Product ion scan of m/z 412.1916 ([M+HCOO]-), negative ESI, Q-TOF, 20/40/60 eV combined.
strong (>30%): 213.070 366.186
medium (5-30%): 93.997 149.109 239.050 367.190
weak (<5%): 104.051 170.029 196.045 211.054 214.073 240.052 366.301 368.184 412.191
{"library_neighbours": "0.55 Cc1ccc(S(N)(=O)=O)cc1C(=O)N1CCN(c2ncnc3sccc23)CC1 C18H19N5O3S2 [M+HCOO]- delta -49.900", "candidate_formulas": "C18H29N3O3S (+1.2 ppm), C13H30ClN7OS (+3.5 ppm), C14H31ClN5O2P (+8.2 ppm); 44 CHNOPSFCl formulas within 10 ppm", "formula": "C18H29N3O3S", "precursor_ion": "C19H30N3O5S-", "fragments": "366.186 C18H28N3O3S-, 213.070 C9H13N2O2S-, 196.045 C9H10NO2S-, 149.109 C9H13N2-, 93.997 CH4NO2S-", "smiles": "CNS(=O)(=O)c1cccc(C(C)NC(=O)NC2CCC(C)(C)CC2)c1"}
